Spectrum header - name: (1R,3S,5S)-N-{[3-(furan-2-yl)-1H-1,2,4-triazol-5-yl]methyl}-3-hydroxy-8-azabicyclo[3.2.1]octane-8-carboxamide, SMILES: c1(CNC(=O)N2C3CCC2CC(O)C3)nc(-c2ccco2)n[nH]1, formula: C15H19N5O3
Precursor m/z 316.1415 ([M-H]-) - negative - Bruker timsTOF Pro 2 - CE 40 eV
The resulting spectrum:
134.034 (5)
134.037 (6)
134.039 (2)
163.062 (6)
189.042 (100)
190.038 (3)
